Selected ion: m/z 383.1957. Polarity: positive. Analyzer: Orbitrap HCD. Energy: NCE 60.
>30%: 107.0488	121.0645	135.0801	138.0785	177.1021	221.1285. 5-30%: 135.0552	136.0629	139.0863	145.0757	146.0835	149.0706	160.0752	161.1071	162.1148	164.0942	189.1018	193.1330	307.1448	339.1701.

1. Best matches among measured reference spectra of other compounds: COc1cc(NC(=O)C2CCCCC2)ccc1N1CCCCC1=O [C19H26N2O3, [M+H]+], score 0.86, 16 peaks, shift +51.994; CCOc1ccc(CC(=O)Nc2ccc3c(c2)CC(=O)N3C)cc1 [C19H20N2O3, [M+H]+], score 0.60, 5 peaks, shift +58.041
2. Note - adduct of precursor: [M+H]+
3. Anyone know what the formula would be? C22H26N2O4
4. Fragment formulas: 177.1021 C10H13N2O+; 138.0785 C7H10N2O+; 135.0801 C9H11O+; 121.0645 C8H9O+; 107.0488 C7H7O+
5. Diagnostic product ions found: 107.0488 = hydroxybenzyl
6. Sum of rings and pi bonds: 11
7. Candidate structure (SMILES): c1(NC(=O)Cc2ccc(OCC)cc2)ccc(N2CCCCC2=O)c(OC)c1
